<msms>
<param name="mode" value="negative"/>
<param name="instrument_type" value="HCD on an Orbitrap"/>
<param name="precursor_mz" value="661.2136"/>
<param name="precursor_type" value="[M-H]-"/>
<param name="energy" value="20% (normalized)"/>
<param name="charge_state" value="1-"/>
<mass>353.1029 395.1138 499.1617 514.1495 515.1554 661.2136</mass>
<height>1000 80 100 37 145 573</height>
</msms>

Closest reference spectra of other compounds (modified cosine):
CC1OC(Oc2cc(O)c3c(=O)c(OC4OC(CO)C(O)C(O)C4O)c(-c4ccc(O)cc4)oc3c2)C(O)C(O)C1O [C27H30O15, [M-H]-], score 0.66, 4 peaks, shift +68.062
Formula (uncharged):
C32H38O15
Fragment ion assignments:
515.1554 C26H27O11-; 514.1495 C26H26O11-; 499.1617 C26H27O10-; 395.1138 C22H19O7-; 353.1029 C20H17O6-
What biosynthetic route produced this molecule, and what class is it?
Shikimates and Phenylpropanoids > Flavonoids
What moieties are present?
phenol; alcohol; glycoside; benzene ring; prenyl
Identify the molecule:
Epimedoside A
Connectivity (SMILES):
CC(C)=CCc1c(OC2OC(CO)C(O)C(O)C2O)cc(O)c2c(=O)c(OC3OC(C)C(O)C(O)C3O)c(-c3ccc(O)cc3)oc12
Reported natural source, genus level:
Epimedium
